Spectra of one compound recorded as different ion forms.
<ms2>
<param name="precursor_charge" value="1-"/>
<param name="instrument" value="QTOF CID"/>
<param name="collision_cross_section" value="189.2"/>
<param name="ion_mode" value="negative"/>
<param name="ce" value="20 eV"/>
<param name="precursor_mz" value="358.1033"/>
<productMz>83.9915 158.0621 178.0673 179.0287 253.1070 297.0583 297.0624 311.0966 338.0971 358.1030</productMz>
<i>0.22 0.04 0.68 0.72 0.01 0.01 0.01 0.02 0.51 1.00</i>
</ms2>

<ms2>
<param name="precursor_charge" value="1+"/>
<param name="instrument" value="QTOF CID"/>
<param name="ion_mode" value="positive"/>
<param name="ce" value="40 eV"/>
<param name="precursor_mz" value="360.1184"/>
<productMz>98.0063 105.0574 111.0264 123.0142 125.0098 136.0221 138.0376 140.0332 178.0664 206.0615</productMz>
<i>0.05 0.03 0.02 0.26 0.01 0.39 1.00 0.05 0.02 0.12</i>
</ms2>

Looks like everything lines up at 359.1106 from 358.1033 as [M-H]-; 359.1111 from 360.1184 as [M+H]+ neutral.
Which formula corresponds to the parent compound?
C18H18FN3O2S
Identify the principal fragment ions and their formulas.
from the [M-H]- precursor, 338.0971 C18H16N3O2S-; 179.0287 C8H7N2OS-; 178.0673 C10H9FNO-; 83.9915 C3H2NS-
Connectivity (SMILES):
C1(=O)CCCN1c1ccc(F)c(C(=O)NC(c2nccs2)C2CC2)c1
